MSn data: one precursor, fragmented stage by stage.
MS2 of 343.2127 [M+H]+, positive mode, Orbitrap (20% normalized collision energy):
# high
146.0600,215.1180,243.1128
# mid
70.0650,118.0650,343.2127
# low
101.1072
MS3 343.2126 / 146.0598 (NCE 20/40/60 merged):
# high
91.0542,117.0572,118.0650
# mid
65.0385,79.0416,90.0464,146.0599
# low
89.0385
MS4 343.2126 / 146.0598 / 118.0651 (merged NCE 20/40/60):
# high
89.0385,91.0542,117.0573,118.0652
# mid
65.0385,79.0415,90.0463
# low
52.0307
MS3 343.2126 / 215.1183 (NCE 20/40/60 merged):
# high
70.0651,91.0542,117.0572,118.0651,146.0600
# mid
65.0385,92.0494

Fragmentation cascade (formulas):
C19H27N4O2+, minus C10H19N3O gives C9H8NO+, minus CO gives C8H8N+
C19H27N4O2+, minus C6H12N2O gives C13H15N2O+
FORMULA: C19H26N4O2
SMILES: C1CN(C)CCN1C(=O)C1CCCN1C(=O)C1CC1c1ccncc1
